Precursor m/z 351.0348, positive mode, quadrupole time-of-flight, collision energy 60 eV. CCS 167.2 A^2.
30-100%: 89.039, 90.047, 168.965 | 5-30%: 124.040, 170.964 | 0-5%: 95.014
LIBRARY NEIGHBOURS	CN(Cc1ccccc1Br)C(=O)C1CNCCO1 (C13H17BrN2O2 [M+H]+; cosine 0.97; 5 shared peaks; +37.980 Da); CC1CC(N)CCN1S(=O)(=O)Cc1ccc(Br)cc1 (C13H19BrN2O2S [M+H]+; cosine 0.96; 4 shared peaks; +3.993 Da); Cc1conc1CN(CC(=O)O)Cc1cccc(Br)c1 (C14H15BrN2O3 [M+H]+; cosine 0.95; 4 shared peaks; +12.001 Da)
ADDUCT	[M+H]+
NEUTRAL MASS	350.0266
FORMULA	C15H15BrN2O3
SMILES	CN(Cc1ccccc1Br)C(=O)CN1C(=O)C2CC2C1=O
NAME	N-[(2-bromophenyl)methyl]-2-{2,4-dioxo-3-azabicyclo[3.1.0]hexan-3-yl}-N-methylacetamide
